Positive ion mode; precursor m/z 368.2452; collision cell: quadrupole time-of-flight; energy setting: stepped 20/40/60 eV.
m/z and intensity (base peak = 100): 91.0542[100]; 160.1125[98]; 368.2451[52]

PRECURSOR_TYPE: [M+H]+. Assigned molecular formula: C21H29N5O. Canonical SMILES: CCc1nc(C2CCN(C(=O)C3CCCN3Cc3ccccc3)CC2)n[nH]1. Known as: 1-(1-benzylpyrrolidine-2-carbonyl)-4-(5-ethyl-1H-1,2,4-triazol-3-yl)piperidine.
